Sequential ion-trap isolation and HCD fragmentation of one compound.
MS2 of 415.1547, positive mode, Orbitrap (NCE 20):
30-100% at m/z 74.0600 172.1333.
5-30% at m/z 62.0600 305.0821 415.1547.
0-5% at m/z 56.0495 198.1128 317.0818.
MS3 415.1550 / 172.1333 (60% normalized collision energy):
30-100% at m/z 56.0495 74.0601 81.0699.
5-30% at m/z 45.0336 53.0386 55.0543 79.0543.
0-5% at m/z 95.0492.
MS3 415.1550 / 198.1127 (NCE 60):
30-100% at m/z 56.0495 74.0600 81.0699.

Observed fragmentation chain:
C20H29Cl2N2O3+, minus C11H11Cl2NO gives C9H18NO2+
C20H29Cl2N2O3+, minus C10H13Cl2N gives C10H16NO3+
Question: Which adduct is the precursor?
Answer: [M+H]+
Question: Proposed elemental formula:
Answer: C20H28Cl2N2O3
Question: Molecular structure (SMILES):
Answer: c1(C(C)(C)CNC(=O)N2CCOC3(CCOCC3)CC2)ccc(Cl)c(Cl)c1
